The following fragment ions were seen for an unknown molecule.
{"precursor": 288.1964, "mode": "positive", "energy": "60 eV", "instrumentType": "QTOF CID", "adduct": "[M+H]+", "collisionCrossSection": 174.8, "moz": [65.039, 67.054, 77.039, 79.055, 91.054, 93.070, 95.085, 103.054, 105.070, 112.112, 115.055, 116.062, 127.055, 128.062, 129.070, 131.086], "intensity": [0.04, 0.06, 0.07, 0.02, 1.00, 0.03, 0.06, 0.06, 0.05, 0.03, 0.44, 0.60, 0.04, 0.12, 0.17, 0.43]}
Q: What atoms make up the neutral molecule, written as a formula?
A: C18H25NO2
Q: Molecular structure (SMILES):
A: CC1CC(CO)CCN1C(=O)Cc1cccc(C2CC2)c1
